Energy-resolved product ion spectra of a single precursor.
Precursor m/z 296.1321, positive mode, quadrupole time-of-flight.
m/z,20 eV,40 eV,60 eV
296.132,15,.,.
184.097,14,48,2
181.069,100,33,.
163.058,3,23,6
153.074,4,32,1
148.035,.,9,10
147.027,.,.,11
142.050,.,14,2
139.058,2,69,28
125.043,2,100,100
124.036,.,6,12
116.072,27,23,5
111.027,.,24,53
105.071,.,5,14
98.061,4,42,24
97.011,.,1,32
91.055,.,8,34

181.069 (C10H13OS+) is most intense at low collision energy but is overtaken by 125.043 (C7H9S+) at high collision energy.
1. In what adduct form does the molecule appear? [M+H]+
2. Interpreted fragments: 184.097 C9H14NO3+; 181.069 C10H13OS+; 163.058 C10H11S+; 153.074 C9H13S+; 148.035 C9H8S+; 147.027 C9H7S+; 142.050 C6H8NO3+; 139.058 C8H11S+
3. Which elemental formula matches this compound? C15H21NO3S
4. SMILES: Cc1cc(CCCC(=O)N2CCC(C(=O)O)C2)c(C)s1
